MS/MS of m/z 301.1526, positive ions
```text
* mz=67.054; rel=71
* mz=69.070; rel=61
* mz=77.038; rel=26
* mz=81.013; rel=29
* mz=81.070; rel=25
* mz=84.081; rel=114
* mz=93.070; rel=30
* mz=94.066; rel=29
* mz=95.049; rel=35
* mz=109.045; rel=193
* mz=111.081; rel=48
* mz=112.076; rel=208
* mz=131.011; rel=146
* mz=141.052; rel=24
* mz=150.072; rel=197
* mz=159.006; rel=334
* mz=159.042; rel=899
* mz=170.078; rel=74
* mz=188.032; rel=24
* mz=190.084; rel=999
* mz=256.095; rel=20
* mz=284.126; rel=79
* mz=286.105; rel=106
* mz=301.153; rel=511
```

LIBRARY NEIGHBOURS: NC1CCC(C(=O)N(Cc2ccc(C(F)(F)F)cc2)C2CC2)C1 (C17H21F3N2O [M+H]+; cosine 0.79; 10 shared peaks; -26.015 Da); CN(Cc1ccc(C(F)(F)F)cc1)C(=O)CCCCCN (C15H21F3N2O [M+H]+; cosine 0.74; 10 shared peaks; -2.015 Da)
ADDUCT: [M+H]+
CANDIDATE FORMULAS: C10H25N2O6P (+1.0 ppm), C15H19F3N2O (+1.3 ppm), C12H21ClN6O (-4.0 ppm); 29 CHNOPSFCl formulas within 10 ppm
FORMULA: C15H19F3N2O
FRAGMENTS: 190.084 C9H11F3N+, 159.042 C8H6F3+, 150.072 C9H9FN+, 112.076 C6H10NO+, 109.045 C7H6F+
SMILES: O=C(C1CCCC1N)N(C)Cc1ccccc1C(F)(F)F
INSTRUMENT: Bruker timsTOF Pro 2
COLLISION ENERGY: stepped 20/40/60 eV
CCS: 164.4
